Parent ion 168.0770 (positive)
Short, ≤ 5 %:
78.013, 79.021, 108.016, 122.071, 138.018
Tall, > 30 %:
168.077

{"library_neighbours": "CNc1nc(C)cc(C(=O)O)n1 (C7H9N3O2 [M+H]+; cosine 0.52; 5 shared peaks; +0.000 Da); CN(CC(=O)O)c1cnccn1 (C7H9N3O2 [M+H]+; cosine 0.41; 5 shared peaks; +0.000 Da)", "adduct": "[M+H]+", "candidate_formulas": "C7H9N3O2 (+1.5 ppm)", "formula": "C7H9N3O2", "smiles": "O=C(O)C1CCCc2ncnn21", "instrument": "Orbitrap ID-X", "collision_energy": "20% (normalized)"}
